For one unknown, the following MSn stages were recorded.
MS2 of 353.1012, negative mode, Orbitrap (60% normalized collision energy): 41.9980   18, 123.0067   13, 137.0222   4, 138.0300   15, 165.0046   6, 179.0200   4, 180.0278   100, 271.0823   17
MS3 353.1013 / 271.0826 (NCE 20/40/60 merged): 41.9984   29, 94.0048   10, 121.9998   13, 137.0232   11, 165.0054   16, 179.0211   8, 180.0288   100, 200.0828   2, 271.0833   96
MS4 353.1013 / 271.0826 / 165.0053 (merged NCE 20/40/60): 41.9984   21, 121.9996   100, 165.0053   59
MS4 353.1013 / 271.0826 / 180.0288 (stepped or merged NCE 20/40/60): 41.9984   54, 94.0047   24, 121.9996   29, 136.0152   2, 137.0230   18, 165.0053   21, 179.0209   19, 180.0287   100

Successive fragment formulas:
C15H18ClN4O4-, minus C2H7ClO gives C13H11N4O3-, minus C7H7 gives C6H4N4O3-
1. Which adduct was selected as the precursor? [M+Cl]-
2. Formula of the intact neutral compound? C15H18N4O4
3. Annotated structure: CCOC(=O)N(C)c1c(N)n(Cc2ccccc2)c(=O)[nH]c1=O
